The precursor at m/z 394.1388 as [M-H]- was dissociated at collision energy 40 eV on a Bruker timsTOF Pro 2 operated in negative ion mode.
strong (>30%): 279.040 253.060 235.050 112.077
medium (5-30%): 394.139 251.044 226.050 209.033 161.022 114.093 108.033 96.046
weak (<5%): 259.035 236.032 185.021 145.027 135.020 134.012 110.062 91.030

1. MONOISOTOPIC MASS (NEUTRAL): 395.1457
2. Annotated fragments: 279.040 C13H6F3N2O2-; 253.060 C12H8F3N2O-; 251.044 C12H6F3N2O-; 235.050 C12H6F3N2-; 161.022 C7H4F3O-; 114.093 C6H12NO-; 112.077 C6H10NO-; 108.033 C5H4N2O-
3. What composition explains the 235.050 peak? C12H6F3N2-
4. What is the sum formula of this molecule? C19H20F3N3O3
5. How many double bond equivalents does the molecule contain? 10
6. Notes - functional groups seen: alcohol; urea; benzene ring; pyridine; trifluoromethyl
7. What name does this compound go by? 3-methyl-3-{[(1s,3s)-3-hydroxycyclobutyl]methyl}-1-{6-[4-(trifluoromethyl)phenoxy]pyridin-3-yl}urea
8. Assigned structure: CN(CC1CC(O)C1)C(=O)Nc1ccc(Oc2ccc(C(F)(F)F)cc2)nc1
